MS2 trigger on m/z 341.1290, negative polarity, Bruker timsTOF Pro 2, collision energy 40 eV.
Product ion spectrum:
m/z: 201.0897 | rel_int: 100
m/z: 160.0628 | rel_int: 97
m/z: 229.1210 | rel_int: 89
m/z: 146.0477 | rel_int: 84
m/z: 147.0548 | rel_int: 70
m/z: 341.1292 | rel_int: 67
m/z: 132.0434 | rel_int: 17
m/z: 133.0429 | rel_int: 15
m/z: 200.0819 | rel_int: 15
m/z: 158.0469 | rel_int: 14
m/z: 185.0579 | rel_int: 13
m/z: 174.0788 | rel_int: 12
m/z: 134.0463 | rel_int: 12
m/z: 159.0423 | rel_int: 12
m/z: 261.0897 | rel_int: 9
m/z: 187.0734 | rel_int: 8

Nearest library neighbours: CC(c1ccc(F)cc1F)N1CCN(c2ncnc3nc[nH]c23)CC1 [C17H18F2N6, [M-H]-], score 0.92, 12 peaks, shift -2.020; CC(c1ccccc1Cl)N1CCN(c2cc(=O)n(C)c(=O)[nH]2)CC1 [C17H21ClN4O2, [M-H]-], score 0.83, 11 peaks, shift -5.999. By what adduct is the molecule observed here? [M-H]-. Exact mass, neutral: 342.1360. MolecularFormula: C17H19ClN6. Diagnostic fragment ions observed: 134.0463 = deprotonated adenine. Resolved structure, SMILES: CC(c1ccccc1Cl)N1CCN(c2ncnc3nc[nH]c23)CC1. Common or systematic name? 6-{4-[1-(2-chlorophenyl)ethyl]piperazin-1-yl}-7H-purine.
